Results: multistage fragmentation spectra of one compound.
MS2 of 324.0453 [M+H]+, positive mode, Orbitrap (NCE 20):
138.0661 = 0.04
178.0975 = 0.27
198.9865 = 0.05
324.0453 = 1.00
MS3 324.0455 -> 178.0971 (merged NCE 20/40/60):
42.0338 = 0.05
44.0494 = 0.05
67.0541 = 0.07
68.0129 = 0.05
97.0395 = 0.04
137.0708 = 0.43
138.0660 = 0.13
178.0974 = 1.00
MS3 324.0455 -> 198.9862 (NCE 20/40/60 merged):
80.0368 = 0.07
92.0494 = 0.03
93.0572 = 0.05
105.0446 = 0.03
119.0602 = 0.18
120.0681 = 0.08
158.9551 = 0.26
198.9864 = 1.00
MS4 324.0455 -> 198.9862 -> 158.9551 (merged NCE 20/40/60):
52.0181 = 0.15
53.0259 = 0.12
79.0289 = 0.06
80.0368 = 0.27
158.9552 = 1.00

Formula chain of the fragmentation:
C12H15BrN5O+ -(C3H3BrN2)-> C9H12N3O+
C12H15BrN5O+ -(C5H7N3O)-> C7H8BrN2+ -(C3H4)-> C4H4BrN2+
Formula: C12H14BrN5O
Smiles: COc1cc(N2CC(Cn3cc(Br)cn3)C2)ncn1
